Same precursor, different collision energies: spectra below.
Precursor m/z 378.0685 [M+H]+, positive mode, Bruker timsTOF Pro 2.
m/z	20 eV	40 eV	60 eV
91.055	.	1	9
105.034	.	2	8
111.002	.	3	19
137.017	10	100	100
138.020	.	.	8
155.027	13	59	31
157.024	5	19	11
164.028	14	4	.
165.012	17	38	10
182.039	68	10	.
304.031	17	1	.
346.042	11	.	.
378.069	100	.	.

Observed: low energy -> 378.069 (C17H17ClN3O3S+) base peak; high energy -> 137.017 (C6H5N2S+) base peak.
1. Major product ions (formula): 346.042 C16H13ClN3O2S+, 304.031 C14H11ClN3OS+, 182.039 C7H8N3OS+, 165.012 C7H5N2OS+, 164.028 C7H6N3S+, 155.027 C8H8ClO+, 137.017 C6H5N2S+
2. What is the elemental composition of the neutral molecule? C17H16ClN3O3S
3. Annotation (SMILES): COC(=O)CC(NC(=O)Cc1cn2ccsc2n1)c1ccccc1Cl
